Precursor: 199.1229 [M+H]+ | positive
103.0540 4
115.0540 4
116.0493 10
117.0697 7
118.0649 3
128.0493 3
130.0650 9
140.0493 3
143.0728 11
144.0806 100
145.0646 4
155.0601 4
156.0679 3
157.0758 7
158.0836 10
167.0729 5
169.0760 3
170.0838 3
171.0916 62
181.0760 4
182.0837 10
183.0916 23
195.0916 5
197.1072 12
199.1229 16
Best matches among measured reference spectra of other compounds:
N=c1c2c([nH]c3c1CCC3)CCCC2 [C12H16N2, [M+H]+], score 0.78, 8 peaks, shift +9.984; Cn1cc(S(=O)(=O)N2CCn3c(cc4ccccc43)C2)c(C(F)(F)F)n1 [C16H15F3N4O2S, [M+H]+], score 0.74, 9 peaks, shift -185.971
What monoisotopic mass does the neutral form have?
198.1157
Formula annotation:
C13H14N2
Annotated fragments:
183.0916 C12H11N2+, 171.0916 C11H11N2+, 143.0728 C10H9N+
Structural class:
Organoheterocyclic compounds > Quinolines and derivatives > Benzoquinolines
Which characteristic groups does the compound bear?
benzene ring, pyridine
Name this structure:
Tacrine
Annotated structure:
Nc1c2c(nc3ccccc13)CCCC2
Instrument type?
Orbitrap ID-X
CE:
75% (normalized)
